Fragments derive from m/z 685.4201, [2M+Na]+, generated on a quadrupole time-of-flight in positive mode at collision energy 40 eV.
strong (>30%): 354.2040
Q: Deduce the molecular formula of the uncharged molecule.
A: C20H29NO3
Q: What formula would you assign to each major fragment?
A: 354.2040 C20H29NNaO3+
Q: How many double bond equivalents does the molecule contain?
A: 7
